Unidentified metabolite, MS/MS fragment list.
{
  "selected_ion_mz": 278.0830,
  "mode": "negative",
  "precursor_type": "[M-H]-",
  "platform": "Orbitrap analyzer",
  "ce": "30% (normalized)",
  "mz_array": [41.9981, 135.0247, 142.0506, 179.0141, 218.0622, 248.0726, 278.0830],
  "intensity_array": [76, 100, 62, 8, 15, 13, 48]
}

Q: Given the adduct [M-H]-, what is the neutral mass? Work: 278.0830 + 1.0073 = 279.0903 Da.
16 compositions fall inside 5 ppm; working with C14H14FNO4 (-1.5 ppm; RDBE 8).
Fragment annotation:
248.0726 C13H11FNO3-, loss of formaldehyde (CH2O)
218.0622 C12H9FNO2-, loss of C2H4O2
142.0506 C6H8NO3-, loss of C8H5FO
135.0247 C8H4FO-, loss of C6H9NO3
41.9981 CNO-, loss of C13H13FO3; cyanate
The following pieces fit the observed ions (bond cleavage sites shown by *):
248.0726 *C1(NC(=O)c2cc(F)cc3ccoc23)CCOC1
142.0506 *C(=O)NC1(CO)CCOC1
135.0247 *c1cc(F)cc2ccoc12
The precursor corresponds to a C14H14FNO4 species with structure O=C(NC1(CO)CCOC1)c1cc(F)cc2ccoc12.
